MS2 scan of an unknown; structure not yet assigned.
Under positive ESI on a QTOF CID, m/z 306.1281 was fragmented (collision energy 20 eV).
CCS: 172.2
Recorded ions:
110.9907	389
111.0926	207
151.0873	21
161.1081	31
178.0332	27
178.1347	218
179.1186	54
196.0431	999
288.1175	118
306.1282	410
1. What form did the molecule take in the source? [M+H]+
2. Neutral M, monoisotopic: 305.1198
3. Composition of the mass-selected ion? C15H20N3O2S+
4. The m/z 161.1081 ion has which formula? C10H13N2+
5. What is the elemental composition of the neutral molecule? C15H19N3O2S
6. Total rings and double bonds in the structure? 8
7. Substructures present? amide; thiophene; pyrazole
8. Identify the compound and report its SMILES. N(C(=O)c1ccsc1)C1CCOC1c1c(C)nn(C)c1C
9. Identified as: N-[(2R,3S)-2-(1,3,5-trimethyl-1H-pyrazol-4-yl)oxolan-3-yl]thiophene-3-carboxamide
